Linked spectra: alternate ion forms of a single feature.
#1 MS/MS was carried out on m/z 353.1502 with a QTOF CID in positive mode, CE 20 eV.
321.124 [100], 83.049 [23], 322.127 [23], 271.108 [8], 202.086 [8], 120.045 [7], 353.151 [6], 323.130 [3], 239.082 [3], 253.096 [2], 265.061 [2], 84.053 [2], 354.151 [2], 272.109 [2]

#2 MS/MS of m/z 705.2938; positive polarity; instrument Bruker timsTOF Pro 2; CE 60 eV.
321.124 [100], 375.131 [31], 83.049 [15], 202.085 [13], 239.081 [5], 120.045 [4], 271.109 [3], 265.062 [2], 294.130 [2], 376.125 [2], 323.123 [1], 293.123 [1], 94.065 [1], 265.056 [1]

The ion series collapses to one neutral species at 352.1429 from 353.1502 as [M+H]+, 352.1433 from 705.2938 as [2M+H]+.
1. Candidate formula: C20H20N2O4
2. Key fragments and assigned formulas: from the [M+H]+ precursor, 321.124 C19H17N2O3+; 271.108 C15H15N2O3+; 202.086 C12H12NO2+; 120.045 C7H6NO+; 83.049 C5H7O+
3. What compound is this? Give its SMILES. COC(=O)c1cccc(NC(=O)c2cccc(NC(=O)C3CC3C)c2)c1
